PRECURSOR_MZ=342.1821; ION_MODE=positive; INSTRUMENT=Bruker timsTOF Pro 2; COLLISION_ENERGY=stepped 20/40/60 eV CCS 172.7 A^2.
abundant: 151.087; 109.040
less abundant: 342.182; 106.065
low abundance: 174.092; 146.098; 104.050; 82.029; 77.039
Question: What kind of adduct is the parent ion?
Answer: [M+H]+
Question: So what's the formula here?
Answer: C19H23N3O3
Question: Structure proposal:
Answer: c1(C(=O)OCC2CC(=O)N(c3ccccc3)C2)cnn(C(C)C)c1C
